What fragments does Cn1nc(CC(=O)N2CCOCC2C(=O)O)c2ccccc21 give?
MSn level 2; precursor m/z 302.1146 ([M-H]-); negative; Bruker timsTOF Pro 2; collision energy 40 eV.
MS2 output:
s [above 30% of base peak] at m/z 130.051 [C5H8NO3-].
m [5-30%] at m/z 156.033 [C9H4N2O-]	171.056 [C10H7N2O-].
w [below 5%] at m/z 100.031	144.046 [C9H6NO-]	145.077 [C9H9N2-].
